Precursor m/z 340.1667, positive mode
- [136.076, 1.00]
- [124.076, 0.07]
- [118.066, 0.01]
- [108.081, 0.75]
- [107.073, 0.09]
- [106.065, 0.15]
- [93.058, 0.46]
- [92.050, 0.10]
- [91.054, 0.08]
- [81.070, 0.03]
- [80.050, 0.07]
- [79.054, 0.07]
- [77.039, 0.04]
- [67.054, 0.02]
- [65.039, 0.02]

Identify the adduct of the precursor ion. [M+H]+. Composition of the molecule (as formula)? C19H21N3O3. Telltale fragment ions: 77.039 = phenyl. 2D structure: Cc1cc(C)c(CNC(=O)C2CC(=O)N(c3ccccc3)C2)c(=O)[nH]1. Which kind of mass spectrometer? Bruker timsTOF Pro 2. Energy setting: 60 eV. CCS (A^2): 176.6.
